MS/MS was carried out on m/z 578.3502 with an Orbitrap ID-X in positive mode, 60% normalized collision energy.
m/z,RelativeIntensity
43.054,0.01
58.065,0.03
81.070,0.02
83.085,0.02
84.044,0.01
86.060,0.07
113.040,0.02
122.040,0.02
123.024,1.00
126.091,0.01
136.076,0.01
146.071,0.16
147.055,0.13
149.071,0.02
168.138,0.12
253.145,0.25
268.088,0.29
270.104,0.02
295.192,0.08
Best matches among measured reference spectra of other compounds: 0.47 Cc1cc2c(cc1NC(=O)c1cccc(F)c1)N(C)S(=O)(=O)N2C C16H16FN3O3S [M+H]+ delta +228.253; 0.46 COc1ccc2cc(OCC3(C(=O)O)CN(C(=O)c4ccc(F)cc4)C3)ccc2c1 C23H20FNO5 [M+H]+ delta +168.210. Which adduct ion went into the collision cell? [M+H]+. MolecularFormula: C33H44FN5O3. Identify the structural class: Benzoic acids and derivatives. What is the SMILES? CC(C)NC(=O)C1CCC(n2c(NC(=O)c3ccc(F)cc3)nc3ccc(CN4CCC(C(C)(C)O)CC4)cc32)CC1. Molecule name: Belizatinib.
